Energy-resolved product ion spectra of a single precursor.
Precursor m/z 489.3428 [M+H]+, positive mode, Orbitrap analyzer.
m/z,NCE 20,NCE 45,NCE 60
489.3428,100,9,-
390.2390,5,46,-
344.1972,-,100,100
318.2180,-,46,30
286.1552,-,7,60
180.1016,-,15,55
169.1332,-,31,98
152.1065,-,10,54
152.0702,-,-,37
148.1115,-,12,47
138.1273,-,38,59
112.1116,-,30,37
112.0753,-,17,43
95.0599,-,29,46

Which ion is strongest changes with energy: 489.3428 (C27H45N4O4+) at the low end, 344.1972 (C19H26N3O3+) at the high end.
Product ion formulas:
390.2390 C21H32N3O4+; 344.1972 C19H26N3O3+; 318.2180 C18H28N3O2+; 286.1552 C16H20N3O2+; 180.1016 C10H14NO2+; 169.1332 C9H17N2O+; 152.1065 C9H14NO+; 152.0702 C8H10NO2+
Empirical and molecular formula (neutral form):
C27H44N4O4
Molecular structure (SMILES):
CCOC(=O)c1[nH]c(C)c(CCC(=O)N2CCCC(C(=O)NCCCN3CCCCCC3)C2)c1C
